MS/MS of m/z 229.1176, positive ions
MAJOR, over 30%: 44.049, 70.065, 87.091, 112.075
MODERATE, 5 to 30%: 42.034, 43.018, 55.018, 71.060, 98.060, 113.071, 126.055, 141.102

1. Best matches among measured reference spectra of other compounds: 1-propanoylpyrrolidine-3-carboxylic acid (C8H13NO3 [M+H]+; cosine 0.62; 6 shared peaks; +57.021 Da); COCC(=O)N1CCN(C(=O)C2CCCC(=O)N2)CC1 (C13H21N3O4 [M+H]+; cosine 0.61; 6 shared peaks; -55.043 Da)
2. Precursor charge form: [M+H]+
3. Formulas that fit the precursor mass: C5H17ClN6O2 (+0.8 ppm), C8H18F2N2OS (-2.0 ppm), C10H16N2O4 (-3.0 ppm); 5 CHNOPSFCl formulas within 5 ppm
4. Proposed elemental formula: C10H16N2O4
5. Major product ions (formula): 126.055 C6H8NO2+, 112.075 C6H10NO+, 98.060 C5H8NO+, 87.091 C4H11N2+, 70.065 C4H8N+, 55.018 C3H3O+, 44.049 C2H6N+, 43.018 C2H3O+
6. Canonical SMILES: CC(=O)N1CCN(C(=O)CCC(=O)O)CC1
7. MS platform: Orbitrap ID-X
8. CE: NCE 60%
